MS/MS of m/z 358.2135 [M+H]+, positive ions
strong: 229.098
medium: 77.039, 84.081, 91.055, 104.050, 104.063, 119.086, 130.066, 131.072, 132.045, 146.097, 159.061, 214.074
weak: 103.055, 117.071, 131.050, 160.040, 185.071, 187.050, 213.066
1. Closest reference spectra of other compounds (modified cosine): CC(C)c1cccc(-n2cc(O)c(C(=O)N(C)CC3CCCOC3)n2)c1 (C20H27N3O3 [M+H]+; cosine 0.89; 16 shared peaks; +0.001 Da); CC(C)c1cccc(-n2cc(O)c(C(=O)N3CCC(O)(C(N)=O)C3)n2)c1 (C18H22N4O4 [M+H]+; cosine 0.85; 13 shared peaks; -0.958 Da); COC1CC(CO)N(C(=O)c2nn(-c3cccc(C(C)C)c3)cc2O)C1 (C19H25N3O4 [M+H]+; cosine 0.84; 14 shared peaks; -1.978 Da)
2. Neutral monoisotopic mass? 357.2052
3. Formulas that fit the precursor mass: C13H27N9OS (+0.8 ppm), C20H27N3O3 (+2.7 ppm), C13H32FN5OS2 (+8.4 ppm), C25H27NO (-8.5 ppm); 41 CHNOPSFCl formulas within 10 ppm
4. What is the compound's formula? C20H27N3O3
5. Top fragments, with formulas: 229.098 C13H13N2O2+, 214.074 C12H10N2O2+, 119.086 C9H11+, 91.055 C7H7+, 84.081 C5H10N+
6. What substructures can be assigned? amide; benzene ring; piperidine; pyrazole
7. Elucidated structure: CCOC1CCN(C(=O)c2nn(-c3cccc(C(C)C)c3)cc2O)CC1
8. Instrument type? Bruker timsTOF Pro 2
9. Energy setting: 60 eV
10. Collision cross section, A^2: 195.6
